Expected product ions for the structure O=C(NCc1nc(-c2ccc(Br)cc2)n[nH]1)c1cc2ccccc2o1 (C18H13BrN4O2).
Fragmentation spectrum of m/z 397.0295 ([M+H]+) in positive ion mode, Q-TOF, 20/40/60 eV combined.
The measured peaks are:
30-100%:
145.0288,181.9606,235.9822,397.0302
5-30%:
89.0391,162.0552
0-5%:
278.9884,379.0194
